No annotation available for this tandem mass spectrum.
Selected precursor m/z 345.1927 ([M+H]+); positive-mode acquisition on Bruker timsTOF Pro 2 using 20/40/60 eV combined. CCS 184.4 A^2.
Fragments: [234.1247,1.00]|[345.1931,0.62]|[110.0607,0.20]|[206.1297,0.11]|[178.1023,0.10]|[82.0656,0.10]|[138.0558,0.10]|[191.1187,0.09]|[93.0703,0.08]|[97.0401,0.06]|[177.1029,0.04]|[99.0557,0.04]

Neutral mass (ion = [M+H]+): 345.1927 - 1.0073 = 344.1854 Da.
Filtering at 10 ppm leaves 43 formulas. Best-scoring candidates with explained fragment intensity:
C18H24N4O3 +1.7 ppm, 95%
C13H25ClN8O +4.2 ppm, 95%
C12H25N8O2P +4.7 ppm, 95%
Result: C18H24N4O3 (+1.7 ppm, RDBE 9). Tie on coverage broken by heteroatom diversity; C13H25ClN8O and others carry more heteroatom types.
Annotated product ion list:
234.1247 C12H16N3O2+, loss of C6H9NO
206.1297 C11H16N3O+, loss of C7H9NO2
191.1187 C11H15N2O+, loss of C7H10N2O2
138.0558 C7H8NO2+, loss of C11H17N3O
110.0607 C6H8NO+, loss of C12H17N3O2
93.0703 C7H9+, loss of C11H16N4O3
82.0656 C5H8N+, loss of C13H17N3O3
Product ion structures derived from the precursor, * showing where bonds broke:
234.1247 *C(=O)N1CC2CCCC2(c2nnc(CC)o2)C1
206.1297 *N1CC2CCCC2(c2nnc(CC)o2)C1
191.1187 *CC1CCCC1(C*)c1nnc(CC)o1
138.0558 *C(=O)c1oc(CC)nc1C
The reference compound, o1c(CC)nc(C)c1C(=O)N1CC2CCCC2(c2nnc(CC)o2)C1, has the formula C18H24N4O3.
